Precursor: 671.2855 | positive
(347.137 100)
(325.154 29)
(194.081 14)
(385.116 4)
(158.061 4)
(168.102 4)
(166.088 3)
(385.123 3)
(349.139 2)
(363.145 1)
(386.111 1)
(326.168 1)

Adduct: [2M+Na]+
Formula: C19H20N2O3
Fragments: 347.137 C19H20N2NaO3+, 194.081 C10H12NO3+, 158.061 C10H8NO+
Groups: amide; methoxy; benzene ring; indole
Smiles: COc1ccc(N(C)C(=O)c2c(C)[nH]c3ccccc23)cc1OC
Instrument: Bruker timsTOF Pro 2
Collision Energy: 40 eV
Ccs: 261.4
